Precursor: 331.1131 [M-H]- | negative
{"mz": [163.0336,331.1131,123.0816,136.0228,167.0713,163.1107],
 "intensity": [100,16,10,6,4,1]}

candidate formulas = C17H20N2O3S (+2.7 ppm), C12H21ClN6OS (+5.3 ppm), C17H20F4S (-5.4 ppm), C11H23Cl2FN4O2 (+6.5 ppm), C8H19F2N6O4P (+9.1 ppm); 74 CHNOPSFCl formulas within 10 ppm
formula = C17H20N2O3S
fragments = 163.0336 C8H7N2S-; 136.0228 C7H6NS-; 123.0816 C8H11O-
smiles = C1CCCC1(CC(=O)O)CC(=O)Nc1nc2ccc(C)cc2s1
instrument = Bruker timsTOF Pro 2
collision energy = 20/40/60 eV combined
ccs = 181.8
